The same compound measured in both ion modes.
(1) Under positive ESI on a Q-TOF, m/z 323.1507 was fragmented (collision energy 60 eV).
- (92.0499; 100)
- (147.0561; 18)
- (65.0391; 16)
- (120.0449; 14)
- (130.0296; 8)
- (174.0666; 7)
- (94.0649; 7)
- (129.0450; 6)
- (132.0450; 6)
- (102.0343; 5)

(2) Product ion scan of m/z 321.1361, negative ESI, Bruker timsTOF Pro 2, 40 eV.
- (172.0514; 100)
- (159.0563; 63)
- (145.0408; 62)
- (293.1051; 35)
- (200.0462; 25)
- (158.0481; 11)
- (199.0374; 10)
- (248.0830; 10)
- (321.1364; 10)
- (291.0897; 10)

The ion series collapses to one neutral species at 322.1434 from 323.1507 as [M+H]+, 322.1434 from 321.1361 as [M-H]-.
Candidate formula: C18H18N4O2
Note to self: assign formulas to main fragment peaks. from the [M-H]- precursor, 293.1051 C16H13N4O2-; 200.0462 C10H6N3O2-; 172.0514 C9H6N3O-; 159.0563 C9H7N2O-; 145.0408 C8H5N2O-
Assigned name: N-ethyl-2-methyl-N-[(4-oxo-3,4-dihydroquinazolin-2-yl)methyl]pyridine-4-carboxamide
Canonical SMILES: CCN(Cc1nc2ccccc2c(=O)[nH]1)C(=O)c1ccnc(C)c1
